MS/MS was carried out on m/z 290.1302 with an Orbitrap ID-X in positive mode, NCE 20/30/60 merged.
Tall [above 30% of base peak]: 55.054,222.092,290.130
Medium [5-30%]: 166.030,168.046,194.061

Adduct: [M+H]+
Neutral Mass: 289.1227
Formula: C15H16FN3O2
Fragments: 222.092 C12H13FNO2+; 166.030 C8H5FNO2+; 55.054 C4H7+
Rdbe: 9
Smiles: O=C(O)c1cc(F)cc(N2CCC(n3cccn3)CC2)c1
Name: 3-(4-(1H-PYRAZOL-1-YL)PIPERIDIN-1-YL)-5-FLUOROBENZOIC ACID
